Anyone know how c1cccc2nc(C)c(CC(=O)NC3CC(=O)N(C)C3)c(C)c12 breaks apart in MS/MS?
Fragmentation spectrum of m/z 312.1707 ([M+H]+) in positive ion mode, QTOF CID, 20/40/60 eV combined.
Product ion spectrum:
Ion m/z	Relative	label
70.0654	3	C4H8N+
98.0607	43	C5H8NO+
128.0628	2
129.0697	2
142.0661	2	C10H8N+
143.0733	3	C10H9N+
154.0658	3	C11H8N+
155.0725	2	C11H9N+
156.0815	6	C11H10N+
157.0886	5	C11H11N+
170.0972	46	C12H12N+
171.1046	30	C12H13N+
197.1074	2	C13H13N2+
198.0917	11	C13H12NO+
215.1186	11	C13H15N2O+
312.1715	100	C18H22N3O2+
CCS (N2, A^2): 179.0
